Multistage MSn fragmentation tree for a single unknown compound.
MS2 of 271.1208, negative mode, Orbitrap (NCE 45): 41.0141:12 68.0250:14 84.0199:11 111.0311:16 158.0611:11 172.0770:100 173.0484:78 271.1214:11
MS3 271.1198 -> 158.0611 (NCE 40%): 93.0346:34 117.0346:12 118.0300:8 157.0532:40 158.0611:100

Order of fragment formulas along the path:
C14H15N4O2- -(C4H7N3O)-> C10H8NO-
Q: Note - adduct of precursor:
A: [M-H]-
Q: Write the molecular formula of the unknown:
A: C14H16N4O2
Q: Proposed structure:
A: COc1ccc(C2CCN(C(=O)c3cn[nH]n3)C2)cc1
